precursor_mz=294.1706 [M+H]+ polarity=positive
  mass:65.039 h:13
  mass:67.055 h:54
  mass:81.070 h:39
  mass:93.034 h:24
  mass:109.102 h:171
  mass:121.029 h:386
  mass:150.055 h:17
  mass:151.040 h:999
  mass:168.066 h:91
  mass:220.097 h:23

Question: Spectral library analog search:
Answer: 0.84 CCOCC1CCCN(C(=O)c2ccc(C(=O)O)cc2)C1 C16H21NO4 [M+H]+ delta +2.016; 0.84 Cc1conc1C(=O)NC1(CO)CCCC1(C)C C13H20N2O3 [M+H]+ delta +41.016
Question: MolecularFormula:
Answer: C16H23NO4
Question: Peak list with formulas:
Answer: 168.066 C8H10NO3+, 151.040 C8H7O3+, 121.029 C7H5O2+, 109.102 C8H13+, 81.070 C6H9+, 67.055 C5H7+
Question: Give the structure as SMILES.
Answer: CC1(C)CC(NC(=O)c2occ3c2CCOC3)C(C)(C)O1
Question: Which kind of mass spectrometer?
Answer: Bruker timsTOF Pro 2
Question: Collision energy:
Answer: 40 eV
Question: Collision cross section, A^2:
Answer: 172.0
